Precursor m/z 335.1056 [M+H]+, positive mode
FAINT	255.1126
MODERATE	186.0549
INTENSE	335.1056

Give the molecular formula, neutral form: C16H18N2O4S. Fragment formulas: 255.1126 C15H15N2O2+; 186.0549 C11H8NO2+. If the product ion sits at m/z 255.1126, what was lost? CH4O2S. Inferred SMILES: Cc1nc(-c2ccco2)ccc1C(=O)N1CCC(S(C)(=O)=O)C1. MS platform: Orbitrap ID-X. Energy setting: NCE 20%.
